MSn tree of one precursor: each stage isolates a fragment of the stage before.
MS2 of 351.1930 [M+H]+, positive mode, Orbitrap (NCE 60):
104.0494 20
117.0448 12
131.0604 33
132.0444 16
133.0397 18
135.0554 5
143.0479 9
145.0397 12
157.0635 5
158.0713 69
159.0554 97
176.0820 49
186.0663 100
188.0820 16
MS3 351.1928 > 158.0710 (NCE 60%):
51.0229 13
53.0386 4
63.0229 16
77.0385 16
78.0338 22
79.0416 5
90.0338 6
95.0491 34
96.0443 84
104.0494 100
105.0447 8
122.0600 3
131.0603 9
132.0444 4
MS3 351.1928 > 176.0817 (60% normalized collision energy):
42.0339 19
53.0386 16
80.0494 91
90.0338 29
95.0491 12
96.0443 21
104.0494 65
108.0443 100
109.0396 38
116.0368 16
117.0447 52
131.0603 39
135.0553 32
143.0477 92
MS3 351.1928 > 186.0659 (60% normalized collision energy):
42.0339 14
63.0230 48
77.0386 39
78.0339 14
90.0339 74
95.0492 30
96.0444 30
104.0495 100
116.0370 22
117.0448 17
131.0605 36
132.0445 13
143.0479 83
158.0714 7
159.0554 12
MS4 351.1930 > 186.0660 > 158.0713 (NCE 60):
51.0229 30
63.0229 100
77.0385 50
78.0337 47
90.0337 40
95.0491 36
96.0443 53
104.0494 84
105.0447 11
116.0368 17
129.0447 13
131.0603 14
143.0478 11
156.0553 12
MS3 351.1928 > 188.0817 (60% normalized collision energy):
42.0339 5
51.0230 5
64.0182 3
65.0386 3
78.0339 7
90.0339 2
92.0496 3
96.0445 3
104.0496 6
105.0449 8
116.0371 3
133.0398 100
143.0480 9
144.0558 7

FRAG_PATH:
C19H23N6O+ -(C10H15N3O)-> C9H8N3+
C19H23N6O+ -(C10H13N3)-> C9H10N3O+
C19H23N6O+ -(C9H15N3)-> C10H8N3O+ -(CO)-> C9H8N3+
C19H23N6O+ -(C9H13N3)-> C10H10N3O+
- Elemental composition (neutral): C19H22N6O
- Propose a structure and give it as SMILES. Cn1cc(-c2ncccc2C(=O)N2CCC(c3ccnn3C)CC2)cn1
